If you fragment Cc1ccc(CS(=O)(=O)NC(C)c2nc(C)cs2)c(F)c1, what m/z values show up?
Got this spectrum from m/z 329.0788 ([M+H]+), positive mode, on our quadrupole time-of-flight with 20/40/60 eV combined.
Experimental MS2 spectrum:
77.040;7%
100.022;2%
103.055;11%
123.062;100% "C8H8F+"
126.038;33%
166.103;6%
329.080;5% "C14H18FN2O2S2+"
Ion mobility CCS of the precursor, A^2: 169.6
